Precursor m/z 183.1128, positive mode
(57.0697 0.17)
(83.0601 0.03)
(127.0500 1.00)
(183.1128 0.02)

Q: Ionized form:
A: [M+H]+
Q: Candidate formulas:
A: C9H14N2O2 (0.0 ppm), C4H15ClN6 (+4.7 ppm)
Q: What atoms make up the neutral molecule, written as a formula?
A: C9H14N2O2
Q: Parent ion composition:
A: C9H15N2O2+
Q: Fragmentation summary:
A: 127.0500 C5H7N2O2+, 57.0697 C4H9+
Q: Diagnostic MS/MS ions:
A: 57.0697 = butyl cation
Q: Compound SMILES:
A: Cc1nn(C(C)(C)C)cc1C(=O)O
Q: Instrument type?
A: Orbitrap ID-X
Q: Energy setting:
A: NCE 20
